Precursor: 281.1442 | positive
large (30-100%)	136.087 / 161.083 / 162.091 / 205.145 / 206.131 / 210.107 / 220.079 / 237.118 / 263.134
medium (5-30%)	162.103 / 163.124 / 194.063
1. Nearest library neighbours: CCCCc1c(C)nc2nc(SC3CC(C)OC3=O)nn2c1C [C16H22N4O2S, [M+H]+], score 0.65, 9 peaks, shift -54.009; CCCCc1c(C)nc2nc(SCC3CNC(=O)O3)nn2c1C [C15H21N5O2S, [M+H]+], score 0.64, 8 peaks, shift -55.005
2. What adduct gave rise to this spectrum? [M+H]+
3. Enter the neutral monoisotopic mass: 280.1358
4. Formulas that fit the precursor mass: C10H18F6N2 (-1.8 ppm), C13H20N4OS (+4.1 ppm), C17H22ClF (-8.9 ppm); 19 CHNOPSFCl formulas within 10 ppm
5. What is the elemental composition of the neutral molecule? C13H20N4OS
6. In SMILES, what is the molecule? CCCCc1c(C)nc2nc(SCCO)nn2c1C
7. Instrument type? Bruker timsTOF Pro 2
8. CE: 40 eV
